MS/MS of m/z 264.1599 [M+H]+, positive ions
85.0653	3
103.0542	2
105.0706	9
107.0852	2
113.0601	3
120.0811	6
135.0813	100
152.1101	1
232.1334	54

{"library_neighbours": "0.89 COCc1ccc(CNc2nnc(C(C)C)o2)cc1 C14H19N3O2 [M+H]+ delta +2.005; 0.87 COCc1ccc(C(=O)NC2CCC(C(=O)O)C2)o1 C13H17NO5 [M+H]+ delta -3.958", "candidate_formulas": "C8H21N7OS (-0.8 ppm), C15H21NO3 (+1.8 ppm), C12H22FNO4 (-2.5 ppm), C10H22ClN5O (+5.1 ppm), C9H22N5O2P (+5.7 ppm); 8 CHNOPSFCl formulas within 10 ppm", "formula": "C15H21NO3", "neutral_losses": "CH4O (methanol) to 232.1334", "smiles": "COCc1ccc(CNC(=O)C2CCOCC2)cc1", "instrument": "Bruker timsTOF Pro 2", "collision_energy": "20 eV", "ccs": "167.8"}
